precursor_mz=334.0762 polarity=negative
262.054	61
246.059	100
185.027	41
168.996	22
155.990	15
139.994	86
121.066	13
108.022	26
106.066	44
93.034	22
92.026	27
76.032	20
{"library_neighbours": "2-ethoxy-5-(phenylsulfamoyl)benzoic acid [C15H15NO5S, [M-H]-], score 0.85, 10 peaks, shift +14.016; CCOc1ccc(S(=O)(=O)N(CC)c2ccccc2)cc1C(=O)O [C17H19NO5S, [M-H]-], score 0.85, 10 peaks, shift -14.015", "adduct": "[M-H]-", "formula": "C16H17NO5S", "fragments": "262.054 C13H12NO3S-, 246.059 C13H12NO2S-, 139.994 C6H4O2S-", "groups": "carboxylic acid; aniline nitrogen; sulfonamide; benzene ring", "name": "2-ethoxy-5-[(4-methylphenyl)sulfamoyl]benzoic acid", "smiles": "CCOc1ccc(S(=O)(=O)Nc2ccc(C)cc2)cc1C(=O)O", "instrument": "Bruker timsTOF Pro 2", "collision_energy": "20/40/60 eV combined", "ccs": "182.4"}
